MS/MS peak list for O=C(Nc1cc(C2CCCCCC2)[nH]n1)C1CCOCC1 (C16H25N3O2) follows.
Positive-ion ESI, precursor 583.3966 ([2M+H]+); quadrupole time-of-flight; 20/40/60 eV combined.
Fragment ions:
mz_array = { 180.1501, 190.1360, 274.1914, 292.2028 };
intensity_array = { 43, 2, 2, 100 };
annotation = ["C10H18N3+", "", "C16H24N3O+", "C16H26N3O2+"]
CCS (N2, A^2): 259.6
